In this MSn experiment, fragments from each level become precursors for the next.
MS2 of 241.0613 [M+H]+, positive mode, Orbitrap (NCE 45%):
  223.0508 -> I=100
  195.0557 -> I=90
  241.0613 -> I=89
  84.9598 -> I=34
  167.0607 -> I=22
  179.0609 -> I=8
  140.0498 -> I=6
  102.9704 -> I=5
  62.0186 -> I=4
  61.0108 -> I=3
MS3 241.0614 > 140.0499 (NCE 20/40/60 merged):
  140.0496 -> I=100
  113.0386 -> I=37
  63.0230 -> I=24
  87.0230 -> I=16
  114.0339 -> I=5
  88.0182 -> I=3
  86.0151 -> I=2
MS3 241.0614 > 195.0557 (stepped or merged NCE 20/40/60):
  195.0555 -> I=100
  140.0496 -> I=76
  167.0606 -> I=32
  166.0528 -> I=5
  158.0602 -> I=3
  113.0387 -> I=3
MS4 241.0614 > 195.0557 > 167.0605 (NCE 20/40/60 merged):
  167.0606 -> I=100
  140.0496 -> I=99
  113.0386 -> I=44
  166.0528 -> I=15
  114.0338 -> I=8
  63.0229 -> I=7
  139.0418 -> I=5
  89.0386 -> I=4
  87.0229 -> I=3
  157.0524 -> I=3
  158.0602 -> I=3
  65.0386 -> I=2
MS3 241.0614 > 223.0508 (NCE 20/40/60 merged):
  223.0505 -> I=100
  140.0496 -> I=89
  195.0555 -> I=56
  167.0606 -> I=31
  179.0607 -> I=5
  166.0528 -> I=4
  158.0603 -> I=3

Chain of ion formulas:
C13H9N2O3+ -(CH2O2)-> C12H7N2O+ -(CO)-> C11H7N2+
C13H9N2O3+ -(H2O)-> C13H7N2O2+
FORMULA	C13H8N2O3
CLASS	Phenanthrolines
SMILES	O=C(O)c1c[nH]c2c(ccc3cccnc32)c1=O
NAME	1,4-DPCA
